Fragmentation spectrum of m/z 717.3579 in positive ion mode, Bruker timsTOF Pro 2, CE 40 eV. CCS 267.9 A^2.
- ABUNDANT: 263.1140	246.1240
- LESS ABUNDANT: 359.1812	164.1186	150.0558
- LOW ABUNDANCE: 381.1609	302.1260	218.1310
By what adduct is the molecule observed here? [2M+H]+. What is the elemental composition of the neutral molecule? C17H22N6O3. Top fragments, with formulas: 263.1140 C12H15N4O3+, 246.1240 C13H16N3O2+, 150.0558 C8H8NO2+. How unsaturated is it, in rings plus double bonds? 10. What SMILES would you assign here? n1conc1CN(C)C(=O)C1CC(=O)N(C2CC2)C1c1cnn(C)c1C.
